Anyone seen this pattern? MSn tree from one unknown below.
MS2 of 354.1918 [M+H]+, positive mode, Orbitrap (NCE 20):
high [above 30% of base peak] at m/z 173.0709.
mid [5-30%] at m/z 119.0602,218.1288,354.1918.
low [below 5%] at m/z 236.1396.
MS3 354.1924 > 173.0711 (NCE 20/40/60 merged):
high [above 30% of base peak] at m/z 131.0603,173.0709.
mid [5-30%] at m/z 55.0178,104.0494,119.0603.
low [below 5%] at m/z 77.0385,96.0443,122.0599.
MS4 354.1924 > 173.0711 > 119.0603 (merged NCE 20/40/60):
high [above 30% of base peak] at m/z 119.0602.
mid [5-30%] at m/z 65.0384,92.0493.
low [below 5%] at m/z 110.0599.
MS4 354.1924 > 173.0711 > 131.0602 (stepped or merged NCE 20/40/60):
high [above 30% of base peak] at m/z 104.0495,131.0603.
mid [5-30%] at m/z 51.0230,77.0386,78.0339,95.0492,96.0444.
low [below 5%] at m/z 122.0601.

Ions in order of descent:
C19H24N5O2+ -(C9H15N3O)-> C10H9N2O+ -(C3H2O)-> C7H7N2+
C19H24N5O2+ -(C9H15N3O)-> C10H9N2O+ -(C2H2O)-> C8H7N2+
Formula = C19H23N5O2
Smiles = O=C(CCn1ccc2cccnc21)NC1CC(Cn2cccn2)CC1O
